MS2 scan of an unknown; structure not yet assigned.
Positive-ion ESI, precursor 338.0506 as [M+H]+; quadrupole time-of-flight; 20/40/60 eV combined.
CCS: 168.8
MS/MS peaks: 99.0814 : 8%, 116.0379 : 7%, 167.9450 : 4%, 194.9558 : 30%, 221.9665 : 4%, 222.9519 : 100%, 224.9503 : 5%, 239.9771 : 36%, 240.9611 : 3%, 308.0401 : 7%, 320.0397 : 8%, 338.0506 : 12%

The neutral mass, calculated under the [M+H]+ assumption, is 338.0506 - 1.0073 = 337.0433 Da.
The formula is C14H16BrN3O2 (+2.2 ppm, RDBE 8).
Assigned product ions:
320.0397 C14H15BrN3O+, loss of water (H2O)
308.0401 C13H15BrN3O+, loss of formaldehyde (CH2O)
239.9771 C8H7BrN3O+, loss of C6H10O
222.9519 C8H4BrN2O+, loss of C6H13NO
194.9558 C7H4BrN2+, loss of C7H13NO2
116.0379 C7H4N2+, loss of C7H13BrNO2
99.0814 C6H11O+, loss of C8H6BrN3O
Matched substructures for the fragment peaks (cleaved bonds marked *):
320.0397 *CCC1(CNC(=O)c2cc(Br)cc3[nH]cnc23)CC1
308.0401 *CC1(CNC(=O)c2cc(Br)cc3[nH]cnc23)CC1
239.9771 *NC(=O)c1cc(Br)cc2[nH]cnc12
222.9519 *C(=O)c1cc(Br)cc2[nH]cnc12
The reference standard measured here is 6-bromo-N-{[1-(2-hydroxyethyl)cyclopropyl]methyl}-1H-1,3-benzodiazole-4-carboxamide, C14H16BrN3O2, O=C(NCC1(CCO)CC1)c1cc(Br)cc2[nH]cnc12.
